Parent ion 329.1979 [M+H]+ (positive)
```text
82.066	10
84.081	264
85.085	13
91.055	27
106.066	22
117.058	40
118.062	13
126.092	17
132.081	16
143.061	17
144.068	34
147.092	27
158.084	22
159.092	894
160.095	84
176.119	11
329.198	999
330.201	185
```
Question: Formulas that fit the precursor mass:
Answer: C12H30Cl2N6 (-0.8 ppm), C18H24N4O2 (+2.1 ppm), C14H29FO7 (+2.7 ppm); 29 CHNOPSFCl formulas within 10 ppm
Question: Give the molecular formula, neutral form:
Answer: C18H24N4O2
Question: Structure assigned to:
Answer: 1-acetyl-N-[(1,7-dimethyl-1H-1,3-benzodiazol-2-yl)methyl]-3-methylpyrrolidine-3-carboxamide
Question: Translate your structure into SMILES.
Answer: CC(=O)N1CCC(C)(C(=O)NCc2nc3cccc(C)c3n2C)C1
Question: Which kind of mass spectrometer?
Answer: Bruker timsTOF Pro 2
Question: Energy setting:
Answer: stepped 20/40/60 eV
Question: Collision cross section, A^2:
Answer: 176.1
